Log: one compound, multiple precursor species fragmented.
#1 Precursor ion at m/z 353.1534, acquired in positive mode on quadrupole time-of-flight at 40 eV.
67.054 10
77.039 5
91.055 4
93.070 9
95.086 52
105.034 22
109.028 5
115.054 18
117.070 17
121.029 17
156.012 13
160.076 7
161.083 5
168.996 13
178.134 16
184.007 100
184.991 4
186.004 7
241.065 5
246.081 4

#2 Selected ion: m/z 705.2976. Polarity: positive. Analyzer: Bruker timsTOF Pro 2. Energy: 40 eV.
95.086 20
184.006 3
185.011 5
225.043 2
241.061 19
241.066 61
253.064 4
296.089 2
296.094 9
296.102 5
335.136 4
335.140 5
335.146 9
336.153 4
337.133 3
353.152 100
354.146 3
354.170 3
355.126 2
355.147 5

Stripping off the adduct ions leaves 352.1461 from 353.1534 as [M+H]+; 352.1452 from 705.2976 as [2M+H]+.
Chemical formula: C17H24N2O4S. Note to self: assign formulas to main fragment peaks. from the [2M+H]+ precursor, 353.152 C17H25N2O4S+; 296.094 C14H18NO4S+; 253.064 C11H13N2O3S+; 95.086 C7H11+. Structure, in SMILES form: C=CCNC(=O)c1cccc(S(=O)(=O)NC2CCC(CO)CC2)c1. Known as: N-(prop-2-en-1-yl)-3-{[(1s,4s)-4-(hydroxymethyl)cyclohexyl]sulfamoyl}benzamide.
